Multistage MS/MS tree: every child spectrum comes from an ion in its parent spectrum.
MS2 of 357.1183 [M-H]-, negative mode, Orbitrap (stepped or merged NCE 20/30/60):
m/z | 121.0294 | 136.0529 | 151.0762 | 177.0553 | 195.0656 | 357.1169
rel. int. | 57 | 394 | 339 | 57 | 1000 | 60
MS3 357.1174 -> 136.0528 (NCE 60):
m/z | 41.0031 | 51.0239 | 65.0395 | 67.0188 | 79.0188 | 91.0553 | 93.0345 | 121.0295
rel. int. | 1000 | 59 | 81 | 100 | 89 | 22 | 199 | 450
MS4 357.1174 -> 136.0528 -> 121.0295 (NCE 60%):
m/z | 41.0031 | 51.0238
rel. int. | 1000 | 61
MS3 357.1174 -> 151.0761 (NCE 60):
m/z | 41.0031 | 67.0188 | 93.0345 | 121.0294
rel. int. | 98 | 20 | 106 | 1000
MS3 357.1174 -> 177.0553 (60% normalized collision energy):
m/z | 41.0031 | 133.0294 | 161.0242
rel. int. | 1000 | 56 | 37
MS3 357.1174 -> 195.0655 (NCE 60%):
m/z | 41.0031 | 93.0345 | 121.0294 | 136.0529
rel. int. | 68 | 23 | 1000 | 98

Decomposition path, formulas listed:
C16H21O9- -(C8H13O7)-> C8H8O2- -(CH3)-> C7H5O2-
C16H21O9- -(C7H10O7)-> C9H11O2-
C16H21O9- -(C6H12O6)-> C10H9O3-
C16H21O9- -(C6H10O5)-> C10H11O4-
- Deduce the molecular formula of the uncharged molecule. C16H22O9
- Structural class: Organic oxygen compounds > Organooxygen compounds > Carbohydrates and carbohydrate conjugates
- Structure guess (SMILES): COc1ccc(CCC(=O)O)c(OC2OC(CO)C(O)C(O)C2O)c1
